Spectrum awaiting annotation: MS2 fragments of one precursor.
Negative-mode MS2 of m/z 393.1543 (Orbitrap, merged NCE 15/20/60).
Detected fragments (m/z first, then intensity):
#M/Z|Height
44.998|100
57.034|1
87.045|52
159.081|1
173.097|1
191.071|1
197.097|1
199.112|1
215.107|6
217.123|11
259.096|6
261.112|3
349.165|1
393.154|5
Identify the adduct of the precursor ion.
[M+HCOO]-
The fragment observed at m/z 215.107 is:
C14H15O2-
Which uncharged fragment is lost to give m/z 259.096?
C5H10O4
MolecularFormula:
C19H24O6
Detected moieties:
ester; lactone; ketone; alcohol
Structure, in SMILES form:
C=C1C(=O)OC2C=C(C)C(=O)C=CC(C)(O)CC(OC(=O)C(C)C)C12
Best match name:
tagitinin C
Reported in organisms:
Tithonia diversifolia
